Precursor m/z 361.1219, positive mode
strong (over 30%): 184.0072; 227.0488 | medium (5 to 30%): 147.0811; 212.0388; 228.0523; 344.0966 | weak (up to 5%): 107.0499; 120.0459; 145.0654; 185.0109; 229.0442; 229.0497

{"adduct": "[M+H]+", "formula": "C18H20N2O4S", "precursor_ion": "C18H21N2O4S+", "fragments": "344.0966 C18H18NO4S+, 227.0488 C9H11N2O3S+, 212.0388 C9H10NO3S+, 184.0072 C7H6NO3S+, 147.0811 C10H11O+", "neutral_losses": "H3N (ammonia) to 344.0966", "name": "4-[methyl({[4-(prop-2-en-1-yloxy)phenyl]methyl})sulfamoyl]benzamide", "smiles": "C=CCOc1ccc(CN(C)S(=O)(=O)c2ccc(C(N)=O)cc2)cc1", "instrument": "Bruker timsTOF Pro 2", "collision_energy": "20 eV", "ccs": "176.9"}
